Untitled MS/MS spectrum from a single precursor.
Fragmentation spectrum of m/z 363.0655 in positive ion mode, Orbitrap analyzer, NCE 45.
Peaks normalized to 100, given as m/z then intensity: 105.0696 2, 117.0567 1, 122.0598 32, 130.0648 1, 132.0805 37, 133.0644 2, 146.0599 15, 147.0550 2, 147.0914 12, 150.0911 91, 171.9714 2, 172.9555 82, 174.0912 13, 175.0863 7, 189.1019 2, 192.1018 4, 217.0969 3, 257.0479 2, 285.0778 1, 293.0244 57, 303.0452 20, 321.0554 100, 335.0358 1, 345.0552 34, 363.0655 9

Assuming [M+H]+, what neutral mass results? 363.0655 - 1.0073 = 362.0582 Da.
Formula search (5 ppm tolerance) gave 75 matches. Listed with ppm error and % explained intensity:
C17H16ClN2O3P -1.3 ppm, 100%
C9H12ClFN10OS -1.8 ppm, 98%
C18H16Cl2N2O2 -1.8 ppm, 100%
C11H13Cl2FN8O +2.4 ppm, 92%
C11H15ClF4N4OS -2.5 ppm, 87%
Tied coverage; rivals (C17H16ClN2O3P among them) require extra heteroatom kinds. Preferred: C18H16Cl2N2O2, -1.8 ppm, RDBE 11.
Reading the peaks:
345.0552 C18H15Cl2N2O+, loss of water (H2O)
321.0554 C16H15Cl2N2O+, loss of ketene (C2H2O)
303.0452 C16H13Cl2N2+, loss of C2H4O2
293.0244 C14H11Cl2N2O+, loss of C4H6O
172.9555 C7H3Cl2O+, loss of C11H14N2O
146.0599 C9H8NO+, loss of C9H9Cl2NO
132.0805 C9H10N+, loss of C9H7Cl2NO2
Fragment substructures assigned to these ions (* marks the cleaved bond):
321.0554 *N1CCCc2ccc(NC(=O)c3ccc(Cl)cc3Cl)cc21
172.9555 *C(=O)c1ccc(Cl)cc1Cl
132.0805 *c1ccc2c(c1)N(*)CCC2
Structure: CC(=O)N1CCCc2ccc(NC(=O)c3ccc(Cl)cc3Cl)cc21 (C18H16Cl2N2O2).
